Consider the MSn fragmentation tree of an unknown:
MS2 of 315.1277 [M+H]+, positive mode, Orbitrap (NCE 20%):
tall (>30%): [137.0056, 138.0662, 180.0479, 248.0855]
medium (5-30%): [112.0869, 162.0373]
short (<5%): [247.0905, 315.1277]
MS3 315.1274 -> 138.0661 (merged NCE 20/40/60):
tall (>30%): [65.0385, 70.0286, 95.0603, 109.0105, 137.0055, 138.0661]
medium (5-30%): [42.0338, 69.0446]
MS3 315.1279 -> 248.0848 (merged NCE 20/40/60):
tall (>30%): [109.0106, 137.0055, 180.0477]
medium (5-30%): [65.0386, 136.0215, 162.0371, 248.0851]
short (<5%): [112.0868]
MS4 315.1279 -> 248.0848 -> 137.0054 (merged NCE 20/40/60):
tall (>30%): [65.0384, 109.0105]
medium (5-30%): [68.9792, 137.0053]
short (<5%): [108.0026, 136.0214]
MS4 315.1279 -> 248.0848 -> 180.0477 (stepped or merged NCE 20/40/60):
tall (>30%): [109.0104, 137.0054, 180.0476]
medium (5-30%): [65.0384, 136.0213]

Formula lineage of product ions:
C16H19N4OS+ -(C10H11NS)-> C6H8N3O+
C16H19N4OS+ -(C4H5N)-> C12H14N3OS+ -(C5H9N3)-> C7H5OS+
C16H19N4OS+ -(C4H5N)-> C12H14N3OS+ -(C3H4N2)-> C9H10NOS+
Formula: C16H18N4OS
Smiles: n1cccn1CCNC(=O)CC(c1ccsc1)n1cccc1
